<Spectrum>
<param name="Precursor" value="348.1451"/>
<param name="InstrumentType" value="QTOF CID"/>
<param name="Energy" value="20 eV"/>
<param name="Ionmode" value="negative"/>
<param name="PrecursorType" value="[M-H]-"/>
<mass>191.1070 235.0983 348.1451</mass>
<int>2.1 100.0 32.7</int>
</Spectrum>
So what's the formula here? C18H23NO6. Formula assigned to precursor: C18H22NO6-. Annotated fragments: 235.0983 C13H15O4-. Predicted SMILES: C1CCC(Oc2ccc(C(=O)N3CCOCC3C(=O)O)cc2OC)C1.
